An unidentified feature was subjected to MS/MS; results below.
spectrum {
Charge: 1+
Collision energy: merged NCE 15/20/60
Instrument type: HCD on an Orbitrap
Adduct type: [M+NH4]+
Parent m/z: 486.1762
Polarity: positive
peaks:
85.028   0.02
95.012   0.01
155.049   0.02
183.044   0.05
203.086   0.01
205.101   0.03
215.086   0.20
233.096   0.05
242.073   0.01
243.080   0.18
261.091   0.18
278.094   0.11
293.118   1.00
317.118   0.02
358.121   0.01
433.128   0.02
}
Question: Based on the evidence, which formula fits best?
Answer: C25H24O9
Question: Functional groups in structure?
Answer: carboxylic acid, phenol, alcohol, methoxy, glycoside, benzene ring
Question: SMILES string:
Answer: COc1c(-c2ccccc2)cc(OC2OC(C(=O)O)C(O)C(O)C2O)c(-c2ccccc2)c1O
Question: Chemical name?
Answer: Echoside B
